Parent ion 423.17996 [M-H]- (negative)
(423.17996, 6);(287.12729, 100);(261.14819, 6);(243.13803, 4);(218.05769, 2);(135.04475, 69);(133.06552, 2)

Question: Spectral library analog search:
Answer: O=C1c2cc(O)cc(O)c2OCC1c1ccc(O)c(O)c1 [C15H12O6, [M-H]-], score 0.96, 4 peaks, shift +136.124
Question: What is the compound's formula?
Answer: C25H28O6
Question: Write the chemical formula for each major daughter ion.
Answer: 287.12729 C17H19O4-, 261.14819 C16H21O3-, 135.04475 C8H7O2-
Question: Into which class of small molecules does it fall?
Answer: Flavonoids / Flavans
Question: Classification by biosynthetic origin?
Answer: Shikimates and Phenylpropanoids > Flavonoids
Question: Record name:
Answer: Monotesone B
Question: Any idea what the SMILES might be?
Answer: CC(C)=CCc1c(O)c(CC=C(C)C)c2c(c1O)C(=O)CC(c1cc(O)cc(O)c1)O2
Question: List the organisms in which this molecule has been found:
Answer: Monotes engleri
Question: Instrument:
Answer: Orbitrap ID-X
Question: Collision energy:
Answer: 30% (normalized)
